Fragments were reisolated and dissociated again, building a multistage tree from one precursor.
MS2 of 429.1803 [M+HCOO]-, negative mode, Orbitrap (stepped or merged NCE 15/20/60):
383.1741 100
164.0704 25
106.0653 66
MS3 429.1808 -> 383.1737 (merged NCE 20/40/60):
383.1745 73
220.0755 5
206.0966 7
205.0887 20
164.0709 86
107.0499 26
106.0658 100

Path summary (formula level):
C26H25N2O4- -(CH2O2)-> C25H23N2O2-
Q: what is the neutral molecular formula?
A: C25H24N2O2
Q: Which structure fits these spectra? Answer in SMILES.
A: Cc1ccc(OCC(=O)NCC(c2ccccc2)c2c[nH]c3ccccc23)cc1
Q: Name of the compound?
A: N-[2-(1H-indol-3-yl)-2-phenylethyl]-2-(4-methylphenoxy)acetamide
